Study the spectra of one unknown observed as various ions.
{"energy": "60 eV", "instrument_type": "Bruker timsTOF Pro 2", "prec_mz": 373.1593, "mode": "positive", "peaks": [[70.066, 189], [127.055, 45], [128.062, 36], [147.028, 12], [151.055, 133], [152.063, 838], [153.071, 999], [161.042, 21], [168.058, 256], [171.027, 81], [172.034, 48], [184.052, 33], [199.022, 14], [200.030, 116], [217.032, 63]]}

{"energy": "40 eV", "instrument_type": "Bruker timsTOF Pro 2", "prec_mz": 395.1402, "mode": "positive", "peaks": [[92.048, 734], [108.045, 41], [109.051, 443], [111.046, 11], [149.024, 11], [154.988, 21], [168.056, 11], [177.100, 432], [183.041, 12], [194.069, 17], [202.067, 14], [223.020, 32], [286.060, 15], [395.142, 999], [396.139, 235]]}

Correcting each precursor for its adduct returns 372.1520 from 373.1593 as [M+H]+, 372.1510 from 395.1402 as [M+Na]+.
formula	C20H24N2O3S
fragments	from the [M+H]+ precursor, 200.030 C12H8OS+; 153.071 C12H9+; 152.063 C12H8+; 151.055 C12H7+; 70.066 C4H8N+
name	1-{[1,1'-biphenyl]-2-sulfonyl}-N-propylpyrrolidine-2-carboxamide
smiles	CCCNC(=O)C1CCCN1S(=O)(=O)c1ccccc1-c1ccccc1
